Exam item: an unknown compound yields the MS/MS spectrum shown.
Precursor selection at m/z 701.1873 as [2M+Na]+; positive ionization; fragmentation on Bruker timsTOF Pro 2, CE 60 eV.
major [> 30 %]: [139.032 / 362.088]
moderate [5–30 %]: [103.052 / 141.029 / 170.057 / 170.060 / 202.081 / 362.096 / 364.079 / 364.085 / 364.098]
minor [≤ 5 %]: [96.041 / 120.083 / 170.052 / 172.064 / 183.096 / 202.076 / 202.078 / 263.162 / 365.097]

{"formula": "C15H18ClN3O4", "smiles": "COCc1nn(CC(=O)N(C)C(C)c2ccc(Cl)cc2)c(=O)o1"}
